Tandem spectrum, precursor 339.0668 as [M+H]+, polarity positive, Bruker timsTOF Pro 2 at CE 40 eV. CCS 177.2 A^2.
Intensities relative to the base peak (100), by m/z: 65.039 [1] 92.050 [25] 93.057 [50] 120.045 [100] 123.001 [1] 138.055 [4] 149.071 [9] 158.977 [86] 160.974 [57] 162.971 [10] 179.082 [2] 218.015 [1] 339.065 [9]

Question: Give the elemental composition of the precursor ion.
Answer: C16H17Cl2N2O2+
Question: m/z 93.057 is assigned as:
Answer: C6H7N+
Question: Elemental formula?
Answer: C16H16Cl2N2O2
Question: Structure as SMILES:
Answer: O=C(Cc1cccnc1)N(CCO)Cc1ccc(Cl)c(Cl)c1
Question: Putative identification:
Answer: N-[(3,4-dichlorophenyl)methyl]-N-(2-hydroxyethyl)-2-(pyridin-3-yl)acetamide
